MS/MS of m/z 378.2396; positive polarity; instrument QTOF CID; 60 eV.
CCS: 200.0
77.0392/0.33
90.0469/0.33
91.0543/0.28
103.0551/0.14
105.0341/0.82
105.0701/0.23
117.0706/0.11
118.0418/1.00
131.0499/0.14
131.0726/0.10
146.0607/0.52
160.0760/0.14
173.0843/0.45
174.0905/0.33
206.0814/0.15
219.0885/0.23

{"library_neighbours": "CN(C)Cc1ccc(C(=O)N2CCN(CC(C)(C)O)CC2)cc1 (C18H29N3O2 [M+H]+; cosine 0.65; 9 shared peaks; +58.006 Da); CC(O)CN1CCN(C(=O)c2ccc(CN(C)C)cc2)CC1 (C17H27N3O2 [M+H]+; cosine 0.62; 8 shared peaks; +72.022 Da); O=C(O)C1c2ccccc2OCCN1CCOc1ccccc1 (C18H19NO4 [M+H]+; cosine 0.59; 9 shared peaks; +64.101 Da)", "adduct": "[M+H]+", "candidate_formulas": "C17H32FN3O5 (-0.7 ppm), C18H36NO5P (-2.1 ppm), C20H31N3O4 (+2.3 ppm), C17H32F5NO2 (-7.9 ppm); 32 CHNOPSFCl formulas within 10 ppm", "formula": "C20H31N3O4", "fragments": "173.0843 C11H11NO+; 146.0607 C9H8NO+; 105.0341 C7H5O+", "smiles": "C(c1ccc(C(=O)N(CCN(C)C)CC(=O)O)cc1)N1CC(C)OC(C)C1"}
